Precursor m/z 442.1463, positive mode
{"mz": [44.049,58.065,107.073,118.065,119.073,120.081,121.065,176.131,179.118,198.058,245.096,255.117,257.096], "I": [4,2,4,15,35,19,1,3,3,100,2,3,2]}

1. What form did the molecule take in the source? [M+H]+
2. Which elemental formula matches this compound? C19H27N3O5S2
3. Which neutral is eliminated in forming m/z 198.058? C10H16N2O3S
4. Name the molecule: Dofetilide
5. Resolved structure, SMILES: CN(CCOc1ccc(NS(C)(=O)=O)cc1)CCc1ccc(NS(C)(=O)=O)cc1
6. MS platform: Orbitrap ID-X
7. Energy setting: NCE 45
